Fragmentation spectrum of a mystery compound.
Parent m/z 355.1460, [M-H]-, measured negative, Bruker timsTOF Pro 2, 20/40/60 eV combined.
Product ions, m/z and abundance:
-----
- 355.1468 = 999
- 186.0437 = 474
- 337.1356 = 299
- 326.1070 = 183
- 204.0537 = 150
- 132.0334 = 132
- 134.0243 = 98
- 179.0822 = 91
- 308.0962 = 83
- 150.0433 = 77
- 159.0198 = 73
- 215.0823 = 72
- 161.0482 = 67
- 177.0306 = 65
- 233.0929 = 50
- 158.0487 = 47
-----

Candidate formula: C20H21FN2O3. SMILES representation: CCOc1ccc(NC(=O)C2CCC2c2ccc(F)cc2)c(C(N)=O)c1.
